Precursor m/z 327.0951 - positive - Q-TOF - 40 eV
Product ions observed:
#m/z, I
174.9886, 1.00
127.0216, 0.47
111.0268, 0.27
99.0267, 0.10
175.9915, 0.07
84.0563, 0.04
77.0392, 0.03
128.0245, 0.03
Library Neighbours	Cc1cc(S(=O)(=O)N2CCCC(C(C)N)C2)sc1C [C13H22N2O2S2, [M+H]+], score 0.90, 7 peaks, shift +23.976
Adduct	[M+H]+
Formula	C13H18N4O2S2
Fragments	174.9886 C6H7O2S2+, 111.0268 C6H7S+, 99.0267 C5H7S+, 84.0563 C3H6N3+
Groups	sulfonamide; pyrrolidine; thiophene
Smiles	Cc1cc(C)c(S(=O)(=O)N2CCCC2c2nncn2C)s1
